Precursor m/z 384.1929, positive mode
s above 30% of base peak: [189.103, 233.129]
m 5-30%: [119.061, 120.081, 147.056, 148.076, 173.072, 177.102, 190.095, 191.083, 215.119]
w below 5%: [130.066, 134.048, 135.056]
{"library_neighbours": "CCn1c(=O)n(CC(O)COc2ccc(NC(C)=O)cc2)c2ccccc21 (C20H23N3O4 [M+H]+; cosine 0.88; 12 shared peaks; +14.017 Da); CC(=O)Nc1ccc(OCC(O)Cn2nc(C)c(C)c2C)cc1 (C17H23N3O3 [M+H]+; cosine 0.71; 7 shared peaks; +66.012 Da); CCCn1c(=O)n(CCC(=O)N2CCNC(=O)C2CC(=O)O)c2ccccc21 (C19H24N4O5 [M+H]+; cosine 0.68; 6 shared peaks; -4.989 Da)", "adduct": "[M+H]+", "formula": "C21H25N3O4", "fragments": "233.129 C13H17N2O2+; 189.103 C11H13N2O+; 173.072 C10H9N2O+; 148.076 C9H10NO+; 147.056 C8H7N2O+", "smiles": "c1(OCC(O)Cn2c(=O)n(CCC)c3ccccc32)ccc(NC(C)=O)cc1", "instrument": "Bruker timsTOF Pro 2", "collision_energy": "40 eV", "ccs": "184.1"}
